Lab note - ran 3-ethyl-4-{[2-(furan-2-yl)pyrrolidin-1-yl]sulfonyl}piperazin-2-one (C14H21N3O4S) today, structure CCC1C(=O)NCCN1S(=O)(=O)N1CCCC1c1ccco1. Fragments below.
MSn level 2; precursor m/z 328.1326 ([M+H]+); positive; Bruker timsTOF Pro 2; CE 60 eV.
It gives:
strong (>30%): 70.0656 77.0391 91.0548 103.0550
medium (5-30%): 84.0811 93.0707 121.0655 163.0534
CCS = 163.4
